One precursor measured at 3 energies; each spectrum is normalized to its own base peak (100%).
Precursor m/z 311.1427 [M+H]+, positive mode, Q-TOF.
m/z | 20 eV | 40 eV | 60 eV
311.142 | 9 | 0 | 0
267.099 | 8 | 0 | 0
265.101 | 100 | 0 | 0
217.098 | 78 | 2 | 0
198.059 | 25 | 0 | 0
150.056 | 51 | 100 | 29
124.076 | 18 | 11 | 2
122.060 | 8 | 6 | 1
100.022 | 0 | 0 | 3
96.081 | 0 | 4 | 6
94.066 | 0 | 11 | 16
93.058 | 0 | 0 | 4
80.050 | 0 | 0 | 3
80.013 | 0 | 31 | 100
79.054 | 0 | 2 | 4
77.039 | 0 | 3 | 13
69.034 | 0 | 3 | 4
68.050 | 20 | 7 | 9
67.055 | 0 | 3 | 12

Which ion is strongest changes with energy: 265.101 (C13H17N2O2S+) at the low end, 80.013 (C4H2NO+) at the high end.
Formula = C15H22N2O3S
Smiles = C1(NC(=O)c2onc3c2CCCC3)CC(OCC)C1SC
